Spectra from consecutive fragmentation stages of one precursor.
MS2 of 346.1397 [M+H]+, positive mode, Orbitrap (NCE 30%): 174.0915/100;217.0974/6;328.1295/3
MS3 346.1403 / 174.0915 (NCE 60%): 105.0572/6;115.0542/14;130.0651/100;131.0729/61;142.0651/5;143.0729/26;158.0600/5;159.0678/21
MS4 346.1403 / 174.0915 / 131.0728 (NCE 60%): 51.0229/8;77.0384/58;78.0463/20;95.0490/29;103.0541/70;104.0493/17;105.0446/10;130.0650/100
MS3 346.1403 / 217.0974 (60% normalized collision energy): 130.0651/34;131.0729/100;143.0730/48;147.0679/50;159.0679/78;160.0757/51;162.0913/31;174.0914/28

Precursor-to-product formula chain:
C17H20N3O5+, minus C6H8N2O4 gives C11H12NO+, minus C2H3O gives C9H9N+
C17H20N3O5+, minus C5H7NO3 gives C12H13N2O2+
1. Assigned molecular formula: C17H19N3O5
2. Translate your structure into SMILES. COc1ccc2[nH]cc(CCN3C(=O)NC(CCC(=O)O)C3=O)c2c1
3. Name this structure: (S)-3-(1-(2-(5-methoxy-1H-indol-3-yl)ethyl)-2,5-dioxoimidazolidin-4-yl)propanoic acid
